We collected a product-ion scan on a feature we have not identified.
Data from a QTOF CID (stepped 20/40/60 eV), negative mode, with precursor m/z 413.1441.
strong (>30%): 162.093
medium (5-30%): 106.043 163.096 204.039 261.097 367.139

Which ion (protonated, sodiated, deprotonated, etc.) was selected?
[M+HCOO]-
Theoretical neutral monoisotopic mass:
368.1460
Annotated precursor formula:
C18H20F3N4O4-
NEUTRAL_LOSSES:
CH2O2 (formic acid from the adduct) to 367.139
Neutral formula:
C17H19F3N4O2
Calc. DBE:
9
Output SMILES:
CC1CN(C(=O)NCc2cn(C)nc2C(F)(F)F)Cc2ccccc2O1
